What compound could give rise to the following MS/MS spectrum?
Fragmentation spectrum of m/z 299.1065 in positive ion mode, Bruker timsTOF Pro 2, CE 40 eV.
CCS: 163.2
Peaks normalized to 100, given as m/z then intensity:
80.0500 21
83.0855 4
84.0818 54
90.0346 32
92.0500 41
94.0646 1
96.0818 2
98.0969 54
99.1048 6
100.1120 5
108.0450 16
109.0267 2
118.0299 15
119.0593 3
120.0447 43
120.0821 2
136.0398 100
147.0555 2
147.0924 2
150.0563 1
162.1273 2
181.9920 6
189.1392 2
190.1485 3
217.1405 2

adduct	[M+H]+
formula	C13H18N2O4S
smiles	CC1CCCN(S(=O)(=O)Nc2cccc(C(=O)O)c2)C1
name	3-{[(3-methylpiperidin-1-yl)sulfonyl]amino}benzoic acid
